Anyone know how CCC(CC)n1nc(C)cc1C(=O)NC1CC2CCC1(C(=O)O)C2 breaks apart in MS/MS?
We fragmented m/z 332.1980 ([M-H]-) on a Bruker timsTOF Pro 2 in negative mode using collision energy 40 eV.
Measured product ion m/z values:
strong (>30%): 81.0463 110.0977 180.0669 332.1990
medium (5-30%): 218.1299
weak (<5%): 136.0763 288.2077
Collision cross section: 189.5
